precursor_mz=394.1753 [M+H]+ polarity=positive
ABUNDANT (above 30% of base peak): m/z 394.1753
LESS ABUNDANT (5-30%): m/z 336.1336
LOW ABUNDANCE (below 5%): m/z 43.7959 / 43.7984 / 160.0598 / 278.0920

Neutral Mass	393.1689
Formula	C22H23N3O4
Fragments	336.1336 C19H18N3O3+
Groups	methoxy, aniline nitrogen, benzene ring, pyrimidine, alkyne
Smiles	c1cc(C#C)cc(Nc2ncnc3cc(OCCOC)c(OCCOC)cc23)c1
Name	Erlotinib
Instrument	Orbitrap ID-X
Collision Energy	20% (normalized)
